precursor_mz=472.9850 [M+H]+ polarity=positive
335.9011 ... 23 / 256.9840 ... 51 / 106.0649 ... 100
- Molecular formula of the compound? C21H18Br2N2O
- Which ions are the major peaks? 335.9011 C13H8Br2N+, 256.9840 C13H8BrN+, 106.0649 C7H8N+
- What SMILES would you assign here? OC(CNc1ccccc1)Cn1c2ccc(Br)cc2c2cc(Br)ccc21
- Annotated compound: P7C3
- Instrument: Orbitrap ID-X
- Which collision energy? NCE 60%
